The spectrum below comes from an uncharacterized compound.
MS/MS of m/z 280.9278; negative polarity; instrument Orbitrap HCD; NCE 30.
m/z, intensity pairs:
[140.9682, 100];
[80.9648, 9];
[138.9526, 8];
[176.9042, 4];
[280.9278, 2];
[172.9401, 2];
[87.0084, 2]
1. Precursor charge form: [M-H]-
2. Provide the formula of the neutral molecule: C4H10O6S4
3. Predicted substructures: sulfonic acid
4. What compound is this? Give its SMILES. O=S(=O)(O)CCSSCCS(=O)(=O)O
